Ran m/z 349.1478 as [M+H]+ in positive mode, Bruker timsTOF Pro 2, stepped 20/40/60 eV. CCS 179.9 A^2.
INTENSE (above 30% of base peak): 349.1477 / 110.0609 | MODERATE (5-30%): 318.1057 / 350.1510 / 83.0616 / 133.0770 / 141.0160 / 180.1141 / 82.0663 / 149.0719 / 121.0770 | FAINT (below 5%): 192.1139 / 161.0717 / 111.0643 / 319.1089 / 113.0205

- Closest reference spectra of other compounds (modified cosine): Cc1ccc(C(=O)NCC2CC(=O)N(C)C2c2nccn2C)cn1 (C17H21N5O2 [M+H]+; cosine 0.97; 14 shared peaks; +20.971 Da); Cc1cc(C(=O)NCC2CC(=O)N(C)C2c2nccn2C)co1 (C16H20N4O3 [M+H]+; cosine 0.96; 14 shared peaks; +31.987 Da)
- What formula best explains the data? C17H18F2N4O2
- Exercise: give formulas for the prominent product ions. 318.1057 C16H14F2N3O2+; 141.0160 C7H3F2O+; 83.0616 C4H7N2+; 82.0663 C5H8N+
- 2D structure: CN1C(=O)CC(CNC(=O)c2cccc(F)c2F)C1c1nccn1C
- Which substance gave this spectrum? 2,3-difluoro-N-{[(2R,3S)-1-methyl-2-(1-methyl-1H-imidazol-2-yl)-5-oxopyrrolidin-3-yl]methyl}benzamide
